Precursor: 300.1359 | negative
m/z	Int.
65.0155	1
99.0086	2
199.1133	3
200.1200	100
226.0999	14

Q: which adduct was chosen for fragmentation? [M-H]-. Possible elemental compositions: C16H19N3O3 (+1.8 ppm), C10H20N7O2P (+5.2 ppm), C14H18F3N3O (+9.9 ppm); 31 CHNOPSFCl formulas within 10 ppm. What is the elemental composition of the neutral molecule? C16H19N3O3. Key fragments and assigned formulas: 226.0999 C13H12N3O-, 200.1200 C12H14N3-. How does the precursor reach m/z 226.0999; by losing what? C3H6O2. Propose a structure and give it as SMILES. Cc1cc(C)c(-c2cc(NC(=O)CCC(=O)O)[nH]n2)cc1C. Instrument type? Bruker timsTOF Pro 2. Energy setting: 60 eV. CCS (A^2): 181.3.
